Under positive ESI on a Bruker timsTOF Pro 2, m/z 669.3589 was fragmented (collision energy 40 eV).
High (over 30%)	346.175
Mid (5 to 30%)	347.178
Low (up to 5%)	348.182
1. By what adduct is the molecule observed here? [2M+Na]+
2. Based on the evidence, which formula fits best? C16H25N3O4
